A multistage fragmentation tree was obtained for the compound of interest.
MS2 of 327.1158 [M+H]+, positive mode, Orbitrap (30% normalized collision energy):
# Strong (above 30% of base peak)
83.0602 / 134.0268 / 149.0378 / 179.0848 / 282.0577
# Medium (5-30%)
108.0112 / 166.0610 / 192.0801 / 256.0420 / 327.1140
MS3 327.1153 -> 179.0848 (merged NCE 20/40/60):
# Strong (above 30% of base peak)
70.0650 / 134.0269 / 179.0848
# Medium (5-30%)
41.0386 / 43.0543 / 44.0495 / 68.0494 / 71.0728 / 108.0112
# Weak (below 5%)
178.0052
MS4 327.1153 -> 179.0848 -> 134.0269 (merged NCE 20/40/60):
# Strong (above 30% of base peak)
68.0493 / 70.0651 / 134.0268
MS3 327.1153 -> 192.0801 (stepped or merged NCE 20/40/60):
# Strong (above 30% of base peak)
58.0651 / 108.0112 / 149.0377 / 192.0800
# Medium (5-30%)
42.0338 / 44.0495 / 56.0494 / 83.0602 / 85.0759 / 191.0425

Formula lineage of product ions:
C10H23N4O4S2+ -(C4H8N2O2S)-> C6H15N2O2S+ -(C2H7N)-> C4H8NO2S+
C10H23N4O4S2+ -(C4H9NO2S)-> C6H14N3O2S+
1. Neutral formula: C10H22N4O4S2
2. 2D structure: CN(C)S(=O)(=O)N1CCN(S(=O)(=O)N2CCCC2)CC1
